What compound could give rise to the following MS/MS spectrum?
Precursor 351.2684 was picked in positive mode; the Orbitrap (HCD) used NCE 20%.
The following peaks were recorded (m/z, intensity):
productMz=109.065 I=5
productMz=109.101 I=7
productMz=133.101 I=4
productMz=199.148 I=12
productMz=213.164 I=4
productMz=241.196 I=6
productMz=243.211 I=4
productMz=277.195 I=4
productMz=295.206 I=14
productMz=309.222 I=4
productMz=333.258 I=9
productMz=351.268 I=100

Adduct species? [M+H-H2O]+
exact_mass_neutral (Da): 368.2715
Looking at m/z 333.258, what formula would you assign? C25H33+
Neutral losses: H2O (water) to 333.258
Give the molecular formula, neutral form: C25H36O2
Which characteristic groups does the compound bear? ketone, alcohol
Top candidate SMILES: CC(C)=CC=CC(C)C1CCC2(C)CC3C(C)=CC(=O)C3C(CO)=CCC12
Compound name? (6a)-21,21-O-dihydroophiobolin G
Most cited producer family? Trichocomaceae
